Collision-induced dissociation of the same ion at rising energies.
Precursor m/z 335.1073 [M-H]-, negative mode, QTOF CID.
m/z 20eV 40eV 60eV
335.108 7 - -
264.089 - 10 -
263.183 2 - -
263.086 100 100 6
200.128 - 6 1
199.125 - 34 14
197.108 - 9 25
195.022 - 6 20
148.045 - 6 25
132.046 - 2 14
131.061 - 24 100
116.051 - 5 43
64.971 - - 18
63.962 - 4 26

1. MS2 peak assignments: 263.086 C13H15N2O2S-; 148.045 C5H10NO2S-; 116.051 C8H6N-; 64.971 HO2S-; 63.962 O2S-
2. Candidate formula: C16H20N2O4S
3. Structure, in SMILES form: N#CCc1cccc(S(=O)(=O)N(CCC(=O)O)C2CCCC2)c1
4. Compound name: 3-[N-cyclopentyl-3-(cyanomethyl)benzenesulfonamido]propanoic acid
